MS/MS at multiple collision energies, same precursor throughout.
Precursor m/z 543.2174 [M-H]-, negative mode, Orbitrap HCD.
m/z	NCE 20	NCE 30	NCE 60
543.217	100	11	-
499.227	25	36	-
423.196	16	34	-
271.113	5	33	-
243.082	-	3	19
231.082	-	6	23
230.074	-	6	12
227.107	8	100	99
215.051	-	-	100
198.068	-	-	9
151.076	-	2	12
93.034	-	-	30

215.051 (C13H8FO2-) becomes the base peak at high energy, while 543.217 (C33H32FO6-) holds that role at low energy.
Question: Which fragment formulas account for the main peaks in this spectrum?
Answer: 499.227 C32H32FO4-, 243.082 C15H12FO2-, 231.082 C14H12FO2-, 230.074 C17H10O-, 227.107 C15H15O2-, 215.051 C13H8FO2-, 151.076 C9H11O2-, 93.034 C6H5O-
Question: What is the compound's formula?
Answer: C33H33FO6
Question: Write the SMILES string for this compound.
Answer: O(c1ccccc1C(=O)O)c1cccc(OCCCOc2cc(O)c(-c3ccc(F)cc3)cc2CC)c1CCC
Question: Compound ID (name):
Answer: Etalocib
